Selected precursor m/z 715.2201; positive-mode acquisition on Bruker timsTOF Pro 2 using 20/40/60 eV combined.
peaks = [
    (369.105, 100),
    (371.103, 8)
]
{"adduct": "[2M+Na]+", "formula": "C18H19FN2O2S"}
